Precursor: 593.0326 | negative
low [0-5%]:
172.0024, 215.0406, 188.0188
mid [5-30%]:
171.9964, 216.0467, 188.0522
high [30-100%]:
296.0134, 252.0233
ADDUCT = [2M-H]-
FORMULA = C13H9ClFNO4
PRECURSOR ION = C26H17Cl2F2N2O8-
FRAGMENTS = 296.0134 C13H8ClFNO4-, 252.0233 C12H8ClFNO2-, 216.0467 C12H7FNO2-, 188.0522 C11H7FNO-
SMILES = O=C(O)c1ccc(CNC(=O)c2cccc(F)c2Cl)o1
INSTRUMENT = Bruker timsTOF Pro 2
COLLISION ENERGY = 20/40/60 eV combined
CCS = 227.4
